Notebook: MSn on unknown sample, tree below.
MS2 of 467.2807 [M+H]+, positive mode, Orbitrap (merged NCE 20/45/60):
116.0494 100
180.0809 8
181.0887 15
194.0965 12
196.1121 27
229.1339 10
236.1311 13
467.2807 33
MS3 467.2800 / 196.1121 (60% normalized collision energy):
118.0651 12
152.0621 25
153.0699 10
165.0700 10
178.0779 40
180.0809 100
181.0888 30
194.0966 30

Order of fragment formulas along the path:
C30H35N4O+, minus C16H21N3O gives C14H14N+
What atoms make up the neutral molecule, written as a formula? C30H34N4O. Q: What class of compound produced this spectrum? Piperazines. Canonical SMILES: N#Cc1ccc(CNC(=O)CCCCCN2CCN(c3ccccc3-c3ccccc3)CC2)cc1. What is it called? 4-(1,1'-Biphenyl)-2-yl-N-((4-cyanophenyl)methyl)-1-piperazinehexanamide.
